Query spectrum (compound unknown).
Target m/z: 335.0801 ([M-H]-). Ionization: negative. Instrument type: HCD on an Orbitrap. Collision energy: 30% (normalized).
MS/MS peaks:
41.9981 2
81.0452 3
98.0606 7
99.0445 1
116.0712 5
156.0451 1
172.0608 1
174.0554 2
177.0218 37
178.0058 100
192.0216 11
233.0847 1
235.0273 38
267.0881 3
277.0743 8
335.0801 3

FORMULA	C16H17ClN2O4
SMILES	O=C(O)CCCCNC(=O)COc1ccc(Cl)c2cccnc12
